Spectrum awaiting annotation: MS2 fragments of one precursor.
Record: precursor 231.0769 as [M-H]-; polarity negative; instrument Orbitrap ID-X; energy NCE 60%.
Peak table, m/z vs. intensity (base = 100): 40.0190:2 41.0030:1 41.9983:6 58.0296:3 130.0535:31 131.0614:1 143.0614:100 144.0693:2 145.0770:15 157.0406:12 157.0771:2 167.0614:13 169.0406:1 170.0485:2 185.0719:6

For [M-H]- the neutral molecule weighs 231.0769 + 1.0073 = 232.0842.
Considering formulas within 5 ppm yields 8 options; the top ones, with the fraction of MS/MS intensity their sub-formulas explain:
C7H13ClN6O +1.0 ppm, 7%
C10H14F2N2S -1.7 ppm, 26%
C6H13N6O2P +1.8 ppm, 90%
C12H12N2O3 -2.7 ppm, 100%
C7H12F4N2O2 +3.0 ppm, 6%
m/z 167.0614 -> C11H7N2- (from C12H12N2O3); no match within C6H13N6O2P.
Formula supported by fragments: C12H12N2O3, -2.7 ppm, RDBE 8.
Subformula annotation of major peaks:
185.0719 C11H9N2O-, loss of formic acid (or H2O + CO) (CH2O2)
167.0614 C11H7N2-, loss of CH4O3
157.0406 C9H5N2O-, loss of C3H6O2
145.0770 C9H9N2-, loss of C3H2O3
143.0614 C9H7N2-, loss of C3H4O3
130.0535 C8H6N2-, loss of C4H5O3
41.9983 CNO-, loss of C11H11NO2; cyanate
Each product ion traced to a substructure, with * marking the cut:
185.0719 *Cn1ccc2c(NC(C)=O)cccc21
157.0406 *C(=O)Nc1cccc2c1ccn2*
145.0770 *Cn1ccc2c(N*)cccc21
143.0614 *Cn1ccc2c(N*)cccc21
Best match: CC(=O)Nc1cccc2c1ccn2CC(=O)O [C12H12N2O3]
